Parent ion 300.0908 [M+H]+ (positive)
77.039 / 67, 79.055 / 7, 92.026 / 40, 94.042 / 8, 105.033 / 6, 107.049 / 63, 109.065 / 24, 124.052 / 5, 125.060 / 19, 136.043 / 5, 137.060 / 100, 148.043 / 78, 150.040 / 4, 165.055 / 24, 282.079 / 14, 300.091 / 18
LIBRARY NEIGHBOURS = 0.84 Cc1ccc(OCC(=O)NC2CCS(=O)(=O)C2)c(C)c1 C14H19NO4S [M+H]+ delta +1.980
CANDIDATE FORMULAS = C10H18FNO6S (-1.2 ppm), C13H17NO5S (+2.6 ppm), C14H18FNOS2 (+7.2 ppm), C19H10FN3 (-7.9 ppm), C9H11ClFN9 (+8.4 ppm); 36 CHNOPSFCl formulas within 10 ppm
FORMULA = C13H17NO5S
GROUPS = amide, sulfone, methoxy, benzene ring
SMILES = COc1cccc(OCC(=O)NC2CCS(=O)(=O)C2)c1
INSTRUMENT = Bruker timsTOF Pro 2
COLLISION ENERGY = stepped 20/40/60 eV
CCS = 169.9
